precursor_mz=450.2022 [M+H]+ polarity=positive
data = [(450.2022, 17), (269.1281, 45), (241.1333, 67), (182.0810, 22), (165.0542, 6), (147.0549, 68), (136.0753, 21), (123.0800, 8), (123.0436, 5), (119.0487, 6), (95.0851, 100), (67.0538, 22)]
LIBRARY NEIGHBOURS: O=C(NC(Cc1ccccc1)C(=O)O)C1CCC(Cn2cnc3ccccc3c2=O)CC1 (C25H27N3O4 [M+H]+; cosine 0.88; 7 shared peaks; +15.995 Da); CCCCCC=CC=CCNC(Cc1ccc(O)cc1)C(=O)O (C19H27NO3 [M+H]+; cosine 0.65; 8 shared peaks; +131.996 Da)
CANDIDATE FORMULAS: C25H27N3O5 (-0.3 ppm), C31H25F2N (-1.3 ppm), C18H38ClFNO4PS (+3.9 ppm), C15H28FN9O4S (-4.4 ppm); 83 CHNOPSFCl formulas within 5 ppm
FORMULA: C25H27N3O5
FRAGMENTS: 269.1281 C16H17N2O2+; 241.1333 C15H17N2O+; 182.0810 C9H12NO3+; 147.0549 C8H7N2O+; 136.0753 C8H10NO+; 123.0800 C8H11O+; 95.0851 C7H11+; 67.0538 C5H7+
SMILES: C(C1CCC(C(=O)NC(Cc2ccc(O)cc2)C(=O)O)CC1)n1cnc2ccccc2c1=O
INSTRUMENT: Orbitrap ID-X
COLLISION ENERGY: merged NCE 20/30/60
